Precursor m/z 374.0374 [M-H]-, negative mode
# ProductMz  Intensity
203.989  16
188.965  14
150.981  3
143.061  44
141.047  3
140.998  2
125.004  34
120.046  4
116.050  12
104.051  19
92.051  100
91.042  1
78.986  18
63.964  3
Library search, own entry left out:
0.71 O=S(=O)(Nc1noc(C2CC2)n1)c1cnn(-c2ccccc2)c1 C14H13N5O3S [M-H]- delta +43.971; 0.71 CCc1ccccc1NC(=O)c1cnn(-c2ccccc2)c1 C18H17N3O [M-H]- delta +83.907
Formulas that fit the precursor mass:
C17H14ClN3O3S (+0.6 ppm), C16H19Cl2NO3S (-4.2 ppm), C17H11ClFN3O4 (+6.6 ppm), C10H19ClN3O6PS (+6.9 ppm); 163 CHNOPSFCl formulas within 10 ppm
Give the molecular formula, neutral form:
C17H14ClN3O3S
Structure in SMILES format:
CS(=O)(=O)c1cc(NC(=O)c2cnn(-c3ccccc3)c2)ccc1Cl
Instrument:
Bruker timsTOF Pro 2
Which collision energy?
60 eV
Collision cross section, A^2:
191.6
